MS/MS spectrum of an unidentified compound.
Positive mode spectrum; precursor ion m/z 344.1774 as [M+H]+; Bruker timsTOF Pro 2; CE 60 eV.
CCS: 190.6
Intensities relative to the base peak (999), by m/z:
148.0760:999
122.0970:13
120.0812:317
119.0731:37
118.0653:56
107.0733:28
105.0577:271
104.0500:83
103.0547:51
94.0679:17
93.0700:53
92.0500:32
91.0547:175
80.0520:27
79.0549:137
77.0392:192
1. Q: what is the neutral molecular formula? C19H22FN3O2
2. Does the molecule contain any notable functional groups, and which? amide, aniline nitrogen, benzene ring, morpholine, aryl fluoride
3. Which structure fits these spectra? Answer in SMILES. CN(C)c1ccc(C(=O)Nc2cc(F)cc(N3CCOCC3)c2)cc1
